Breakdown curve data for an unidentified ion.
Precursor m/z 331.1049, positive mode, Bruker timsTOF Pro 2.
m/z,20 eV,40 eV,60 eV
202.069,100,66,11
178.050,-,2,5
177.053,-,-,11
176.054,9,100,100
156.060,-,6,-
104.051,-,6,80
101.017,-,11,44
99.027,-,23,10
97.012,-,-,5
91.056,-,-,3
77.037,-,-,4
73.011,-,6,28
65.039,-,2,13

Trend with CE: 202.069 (C12H12NS+) dominant early, 176.054 (C10H10NS+) dominant late.
Adduct: [M+H]+
Fragments: 202.069 C12H12NS+, 176.054 C10H10NS+, 101.017 C3H5N2S+
Formula: C16H18N4S2
Smiles: c1(C)nc(-c2ccccc2)sc1C(C)NCc1nnc(C)s1
